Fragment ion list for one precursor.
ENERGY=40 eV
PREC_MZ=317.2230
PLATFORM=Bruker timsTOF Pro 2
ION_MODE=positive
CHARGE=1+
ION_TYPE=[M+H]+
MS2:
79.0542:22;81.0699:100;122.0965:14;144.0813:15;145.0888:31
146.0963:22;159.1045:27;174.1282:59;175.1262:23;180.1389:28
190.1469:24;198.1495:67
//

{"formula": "C19H28N2O2", "smiles": "O=C(C1CCC(O)CC1)N1Cc2ccccc2N(C)CC1CC"}
